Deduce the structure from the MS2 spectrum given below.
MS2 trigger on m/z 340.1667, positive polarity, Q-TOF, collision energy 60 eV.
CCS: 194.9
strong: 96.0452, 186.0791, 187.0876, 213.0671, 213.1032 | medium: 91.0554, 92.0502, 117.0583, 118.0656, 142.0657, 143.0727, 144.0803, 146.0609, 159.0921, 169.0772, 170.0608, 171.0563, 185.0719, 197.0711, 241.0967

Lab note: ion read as [M+H]+, so M = 340.1667 - 1.0073 = 339.1594 Da.
We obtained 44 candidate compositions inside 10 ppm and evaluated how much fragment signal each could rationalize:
C12H21N9OS +1.3 ppm, 93%
C19H21N3O3 +3.3 ppm, 94%
C9H19F2N9O3 +4.5 ppm, 93%
C12H18FN9O2 +7.9 ppm, 91%
Result: C19H21N3O3 (+3.3 ppm, RDBE 11). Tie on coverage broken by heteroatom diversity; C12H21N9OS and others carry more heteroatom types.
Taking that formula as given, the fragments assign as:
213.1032 C13H13N2O+, loss of C6H9NO2
213.0671 C12H9N2O2+, loss of C7H13NO
187.0876 C11H11N2O+, loss of C8H11NO2
186.0791 C11H10N2O+, loss of C8H12NO2
185.0719 C11H9N2O+, loss of C8H13NO2
170.0608 C11H8NO+, loss of C8H14N2O2
159.0921 C10H11N2+, loss of C9H11NO3
117.0583 C8H7N+, loss of C11H15N2O3
96.0452 C5H6NO+, loss of C14H16N2O2
The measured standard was 2-(cyclobutylformamido)-N-[3-(pyridin-4-yloxy)phenyl]propanamide (C19H21N3O3), SMILES CC(NC(=O)C1CCC1)C(=O)Nc1cccc(Oc2ccncc2)c1.
